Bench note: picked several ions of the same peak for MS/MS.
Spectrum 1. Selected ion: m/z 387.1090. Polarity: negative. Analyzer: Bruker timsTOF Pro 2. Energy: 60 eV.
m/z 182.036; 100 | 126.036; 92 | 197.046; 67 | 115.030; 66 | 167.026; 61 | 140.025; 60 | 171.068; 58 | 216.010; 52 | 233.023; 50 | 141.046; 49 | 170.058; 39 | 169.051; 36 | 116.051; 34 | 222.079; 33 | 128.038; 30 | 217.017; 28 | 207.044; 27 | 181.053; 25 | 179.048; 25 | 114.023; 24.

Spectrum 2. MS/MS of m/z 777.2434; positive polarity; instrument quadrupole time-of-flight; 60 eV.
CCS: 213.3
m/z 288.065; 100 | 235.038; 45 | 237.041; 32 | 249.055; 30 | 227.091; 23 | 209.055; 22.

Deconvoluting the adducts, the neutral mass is 388.1163 from 387.1090 as [M-H]-; 388.1181 from 777.2434 as [2M+H]+.
Deduce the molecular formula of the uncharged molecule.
C16H17ClN8O2
Which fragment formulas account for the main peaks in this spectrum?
from the [2M+H]+ precursor, 288.065 C13H11ClN5O+; 235.038 C10H8ClN4O+
What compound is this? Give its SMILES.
Cc1nc(-c2ccc(NC(=O)c3cn(CC(=O)N(C)C)nn3)cc2Cl)n[nH]1
